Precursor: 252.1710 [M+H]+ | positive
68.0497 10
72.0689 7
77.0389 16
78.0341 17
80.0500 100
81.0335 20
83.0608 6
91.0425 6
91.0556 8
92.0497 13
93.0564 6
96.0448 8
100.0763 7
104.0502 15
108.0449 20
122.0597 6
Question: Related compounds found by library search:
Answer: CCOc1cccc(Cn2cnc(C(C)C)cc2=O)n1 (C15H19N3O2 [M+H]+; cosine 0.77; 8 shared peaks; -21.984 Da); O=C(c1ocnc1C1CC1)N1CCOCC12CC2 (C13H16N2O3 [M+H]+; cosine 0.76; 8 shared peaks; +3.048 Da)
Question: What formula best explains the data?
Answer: C13H21N3O2
Question: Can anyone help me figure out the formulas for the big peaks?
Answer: 108.0449 C6H6NO+, 104.0502 C7H6N+, 92.0497 C6H6N+, 81.0335 C5H5O+, 80.0500 C5H6N+, 78.0341 C5H4N+, 77.0389 C6H5+, 68.0497 C4H6N+
Question: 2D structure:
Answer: CCOc1cccc(CN(C)C2CNCC2O)n1
Question: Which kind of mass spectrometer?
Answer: Bruker timsTOF Pro 2
Question: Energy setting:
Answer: 60 eV
Question: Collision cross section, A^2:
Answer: 156.3
